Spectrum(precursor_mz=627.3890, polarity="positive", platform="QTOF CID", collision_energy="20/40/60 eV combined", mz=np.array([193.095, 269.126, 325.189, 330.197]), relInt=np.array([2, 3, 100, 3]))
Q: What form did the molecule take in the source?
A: [2M+Na]+
Q: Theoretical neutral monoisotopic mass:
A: 302.1994
Q: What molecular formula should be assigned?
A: C18H26N2O2
Q: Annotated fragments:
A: 325.189 C18H26N2NaO2+
Q: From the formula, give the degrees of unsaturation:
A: 7
Q: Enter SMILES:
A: CNC(=O)CCCCC(=O)N1CC(C)(C)C1c1ccccc1
